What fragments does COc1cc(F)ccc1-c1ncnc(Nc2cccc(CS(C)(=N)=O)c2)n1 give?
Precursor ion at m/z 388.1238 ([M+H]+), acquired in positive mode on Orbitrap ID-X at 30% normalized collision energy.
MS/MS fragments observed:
(310.123 100%), (309.115 85%), (133.076 9%), (177.046 8%), (145.076 6%), (282.104 5%), (172.087 3%), (324.126 3%), (292.112 2%)
